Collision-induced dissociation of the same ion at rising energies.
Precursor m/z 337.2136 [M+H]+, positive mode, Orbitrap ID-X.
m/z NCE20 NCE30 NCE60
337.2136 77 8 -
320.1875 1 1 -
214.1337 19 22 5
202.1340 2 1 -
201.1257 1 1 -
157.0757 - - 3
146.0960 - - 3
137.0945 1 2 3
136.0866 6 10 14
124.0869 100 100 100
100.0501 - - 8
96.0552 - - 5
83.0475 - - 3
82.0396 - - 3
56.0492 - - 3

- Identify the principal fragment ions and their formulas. 214.1337 C13H16N3+, 136.0866 C7H10N3+, 124.0869 C6H10N3+
- Molecular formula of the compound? C19H24N6
- Annotated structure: Cc1ccc(C)c(-n2ncc(NCc3nnc4n3CCCC4)c2C)c1
